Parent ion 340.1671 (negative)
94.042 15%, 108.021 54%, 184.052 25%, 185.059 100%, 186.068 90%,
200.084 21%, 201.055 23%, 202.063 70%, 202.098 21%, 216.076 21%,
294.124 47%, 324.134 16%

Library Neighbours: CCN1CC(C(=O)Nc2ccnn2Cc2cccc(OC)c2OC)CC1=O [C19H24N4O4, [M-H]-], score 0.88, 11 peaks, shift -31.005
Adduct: [M-H]-
Formula: C19H23N3O3
Smiles: c1ccc(OC)c(OC)c1Cn1nccc1NC(=O)CC1C=CCC1
Instrument: Bruker timsTOF Pro 2
Collision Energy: 40 eV
Ccs: 186.1
